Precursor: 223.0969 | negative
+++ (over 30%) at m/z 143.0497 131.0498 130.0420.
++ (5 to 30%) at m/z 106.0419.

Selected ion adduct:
[M-H]-
Monoisotopic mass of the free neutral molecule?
224.1049
Candidate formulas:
C6H17N4O3P (+1.6 ppm), C10H18F2OS (-2.1 ppm), C13H17FS (+3.0 ppm), C12H16O4 (-3.0 ppm); 5 CHNOPSFCl formulas within 5 ppm
What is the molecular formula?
C12H16O4
Precursor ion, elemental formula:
C12H15O4-
Which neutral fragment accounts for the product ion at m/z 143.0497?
C2H8O3
NP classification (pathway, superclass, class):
Polyketides / Aromatic polyketides
What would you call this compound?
Sordariol
Any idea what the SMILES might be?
CC(O)C(O)C=Cc1cccc(O)c1CO
Taxonomic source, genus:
Sordaria
Instrument:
Orbitrap ID-X
CE:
NCE 60%
